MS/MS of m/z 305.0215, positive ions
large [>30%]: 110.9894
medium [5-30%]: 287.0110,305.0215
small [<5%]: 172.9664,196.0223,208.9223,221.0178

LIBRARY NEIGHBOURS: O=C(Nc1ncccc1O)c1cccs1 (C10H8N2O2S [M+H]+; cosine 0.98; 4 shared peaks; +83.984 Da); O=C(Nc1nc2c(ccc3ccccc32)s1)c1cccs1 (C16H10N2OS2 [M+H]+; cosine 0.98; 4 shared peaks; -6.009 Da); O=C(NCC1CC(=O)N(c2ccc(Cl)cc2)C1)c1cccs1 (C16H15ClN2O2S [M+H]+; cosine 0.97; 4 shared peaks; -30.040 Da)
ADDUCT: [M+H]+
CANDIDATE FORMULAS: C14H9FN2OS2 (+0.6 ppm), C7H7F3N2O8 (-4.0 ppm), C10H10Cl2N4O3 (+4.0 ppm), C9H10ClN4O4P (+4.6 ppm); 41 CHNOPSFCl formulas within 5 ppm
FORMULA: C14H9FN2OS2
GROUPS: amide; benzene ring; thiophene; thiazole; aryl fluoride
SMILES: O=C(Nc1nc(-c2ccc(F)cc2)cs1)c1cccs1
INSTRUMENT: Orbitrap ID-X
COLLISION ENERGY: NCE 30%
